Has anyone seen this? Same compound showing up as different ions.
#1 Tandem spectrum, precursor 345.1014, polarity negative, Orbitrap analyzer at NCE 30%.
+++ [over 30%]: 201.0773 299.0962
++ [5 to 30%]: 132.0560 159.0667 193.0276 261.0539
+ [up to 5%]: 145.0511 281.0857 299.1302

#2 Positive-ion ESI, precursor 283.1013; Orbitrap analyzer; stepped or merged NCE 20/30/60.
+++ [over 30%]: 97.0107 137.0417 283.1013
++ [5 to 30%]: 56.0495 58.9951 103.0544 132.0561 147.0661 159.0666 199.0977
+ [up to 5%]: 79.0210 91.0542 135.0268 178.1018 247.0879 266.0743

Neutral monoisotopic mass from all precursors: 300.1032 from 345.1014 as [M+HCOO]-, 300.1046 from 283.1013 as [M+H-H2O]+.
1. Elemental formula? C15H16N4OS
2. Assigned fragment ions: from the [M+H-H2O]+ precursor, 159.0666 C8H7N4+; 137.0417 C8H9S+; 132.0561 C7H6N3+; 97.0107 C5H5S+; 56.0495 C3H6N+
3. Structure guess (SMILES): c1(CC(C)(O)CNc2ncnc3cnccc23)ccsc1
